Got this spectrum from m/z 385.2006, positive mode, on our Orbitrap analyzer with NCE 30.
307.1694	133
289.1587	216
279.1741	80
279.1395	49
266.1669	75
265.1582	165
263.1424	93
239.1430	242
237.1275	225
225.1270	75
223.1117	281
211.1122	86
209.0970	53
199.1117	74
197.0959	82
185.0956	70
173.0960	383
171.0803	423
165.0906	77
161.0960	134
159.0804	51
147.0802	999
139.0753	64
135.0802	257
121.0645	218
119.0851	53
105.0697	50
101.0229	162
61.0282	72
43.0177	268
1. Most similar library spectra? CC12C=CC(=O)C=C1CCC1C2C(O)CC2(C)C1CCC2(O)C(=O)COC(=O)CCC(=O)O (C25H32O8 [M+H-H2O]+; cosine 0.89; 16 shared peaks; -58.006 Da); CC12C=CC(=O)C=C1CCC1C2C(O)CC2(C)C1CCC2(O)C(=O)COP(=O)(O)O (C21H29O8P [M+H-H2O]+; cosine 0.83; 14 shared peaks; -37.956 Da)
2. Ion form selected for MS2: [M+H-H2O]+
3. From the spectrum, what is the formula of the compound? C23H30O6
4. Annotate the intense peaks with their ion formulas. 239.1430 C17H19O+; 237.1275 C17H17O+; 223.1117 C16H15O+; 173.0960 C12H13O+; 171.0803 C12H11O+; 147.0802 C10H11O+; 135.0802 C9H11O+; 43.0177 C2H3O+
5. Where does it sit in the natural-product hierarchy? Terpenoids; Steroids; Pregnane steroids
6. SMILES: C12(C)C=CC(=O)C=C1CCC1C2C(O)CC2(C)C1CCC2(O)C(=O)COC(C)=O
7. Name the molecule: prednisolone acetate
8. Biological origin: Rehmannia glutinosa
